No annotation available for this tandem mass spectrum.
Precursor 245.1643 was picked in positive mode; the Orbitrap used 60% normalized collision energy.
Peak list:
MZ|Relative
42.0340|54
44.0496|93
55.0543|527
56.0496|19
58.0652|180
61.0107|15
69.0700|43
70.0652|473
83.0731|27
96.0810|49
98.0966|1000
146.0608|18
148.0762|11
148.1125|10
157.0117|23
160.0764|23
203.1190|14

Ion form [M+H]+; neutral M computed as 245.1643 - 1.0073 = 244.1570.
Of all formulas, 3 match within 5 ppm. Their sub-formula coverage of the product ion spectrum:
C15H20N2O -2.2 ppm, 97%
C10H20F4N2 +3.1 ppm, 11%
C8H17FN8 +4.1 ppm, 96%
Fragment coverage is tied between C15H20N2O and C8H17FN8; the assignment is C15H20N2O (-2.2 ppm, RDBE 7).
Main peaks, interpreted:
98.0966 C6H12N+, loss of C9H9NO
96.0810 C6H10N+, loss of C9H11NO
70.0652 C4H8N+, loss of C11H13NO
69.0700 C5H9+, loss of C10H12N2O
58.0652 C3H8N+, loss of C12H13NO
55.0543 C4H7+, loss of C11H14N2O
44.0496 C2H6N+, loss of C13H15NO
42.0340 C2H4N+, loss of C13H17NO
Fragment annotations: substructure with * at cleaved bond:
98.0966 *CN(C*)CCC=C
96.0810 *CN(C*)CCC=C
70.0652 *N(*)CCC=C
55.0543 *CCC=C
Which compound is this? Rhombifoline, C15H20N2O, SMILES C=CCCN1CC2CC(C1)c1cccc(=O)n1C2.
